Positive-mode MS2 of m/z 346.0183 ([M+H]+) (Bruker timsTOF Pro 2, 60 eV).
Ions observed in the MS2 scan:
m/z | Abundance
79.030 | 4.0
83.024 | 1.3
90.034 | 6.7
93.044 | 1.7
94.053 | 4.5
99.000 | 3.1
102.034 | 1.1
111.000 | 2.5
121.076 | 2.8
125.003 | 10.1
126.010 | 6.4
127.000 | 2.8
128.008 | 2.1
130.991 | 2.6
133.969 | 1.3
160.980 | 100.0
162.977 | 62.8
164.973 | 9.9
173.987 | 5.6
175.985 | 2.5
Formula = C13H13Cl2N3O2S
Fragments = 126.010 C6H5ClN+, 94.053 C5H6N2+, 90.034 C6H4N+, 79.030 C4H3N2+
Smiles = C1CCC1n1nccc1S(=O)(=O)Nc1c(Cl)cccc1Cl
